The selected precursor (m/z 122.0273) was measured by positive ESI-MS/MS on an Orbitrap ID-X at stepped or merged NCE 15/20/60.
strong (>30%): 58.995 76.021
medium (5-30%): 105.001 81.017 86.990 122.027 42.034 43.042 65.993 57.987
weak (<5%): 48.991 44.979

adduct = [M+H]+
formula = C3H7NO2S
class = Amino acids, peptides, and analogues
name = L-cysteine
smiles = NC(CS)C(=O)O
